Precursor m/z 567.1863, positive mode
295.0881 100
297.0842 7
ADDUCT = [2M+Na]+
FORMULA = C15H16N2OS
FRAGMENTS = 295.0881 C15H16N2NaOS+
INSTRUMENT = Bruker timsTOF Pro 2
COLLISION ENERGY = 40 eV
CCS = 232.9
